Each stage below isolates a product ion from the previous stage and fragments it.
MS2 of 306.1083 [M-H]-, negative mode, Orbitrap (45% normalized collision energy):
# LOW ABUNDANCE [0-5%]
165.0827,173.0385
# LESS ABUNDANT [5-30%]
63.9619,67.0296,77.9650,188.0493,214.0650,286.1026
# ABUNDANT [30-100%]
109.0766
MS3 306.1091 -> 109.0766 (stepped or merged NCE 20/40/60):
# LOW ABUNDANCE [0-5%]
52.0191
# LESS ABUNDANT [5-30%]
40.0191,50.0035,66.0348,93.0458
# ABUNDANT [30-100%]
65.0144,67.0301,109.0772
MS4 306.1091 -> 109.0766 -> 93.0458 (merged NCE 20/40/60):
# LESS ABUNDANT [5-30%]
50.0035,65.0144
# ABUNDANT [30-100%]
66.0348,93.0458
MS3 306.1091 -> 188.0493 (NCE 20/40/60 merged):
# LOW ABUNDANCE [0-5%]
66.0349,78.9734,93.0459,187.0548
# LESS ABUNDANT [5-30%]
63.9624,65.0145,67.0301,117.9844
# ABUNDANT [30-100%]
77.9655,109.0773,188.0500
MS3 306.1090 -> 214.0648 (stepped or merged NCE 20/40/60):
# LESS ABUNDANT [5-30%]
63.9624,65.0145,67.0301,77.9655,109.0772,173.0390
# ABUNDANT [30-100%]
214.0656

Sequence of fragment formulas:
C12H18F2N3O2S- -(C6H9F2NO2S)-> C6H9N2- -(CH4)-> C5H5N2-
C12H18F2N3O2S- -(C6H8F2)-> C6H10N3O2S-
C12H18F2N3O2S- -(C4H6F2)-> C8H12N3O2S-
Formula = C12H19F2N3O2S
Smiles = CC(C)n1cc(S(=O)(=O)NC2CCC(F)(F)CC2)cn1
